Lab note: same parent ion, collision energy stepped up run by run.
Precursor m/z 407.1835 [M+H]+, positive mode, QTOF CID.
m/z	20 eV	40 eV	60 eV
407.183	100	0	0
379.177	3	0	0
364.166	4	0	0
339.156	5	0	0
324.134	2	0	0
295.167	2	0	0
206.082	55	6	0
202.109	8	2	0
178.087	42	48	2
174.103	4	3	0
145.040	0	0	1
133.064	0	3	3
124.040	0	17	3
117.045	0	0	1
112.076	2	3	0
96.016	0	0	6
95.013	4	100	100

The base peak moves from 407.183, C21H23N6O3+, at the lowest energy to 95.013, C5H3O2+, at the highest.
{"fragments": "206.082 C11H12NO3+; 178.087 C10H12NO2+; 124.040 C6H6NO2+; 95.013 C5H3O2+", "formula": "C21H22N6O3", "name": "N-[3-(1-cyclopropyl-1H-1,2,3,4-tetrazol-5-yl)phenyl]-1-(furan-2-carbonyl)piperidine-4-carboxamide", "smiles": "C1CN(C(=O)c2ccco2)CCC1C(=O)Nc1cccc(-c2nnnn2C2CC2)c1"}
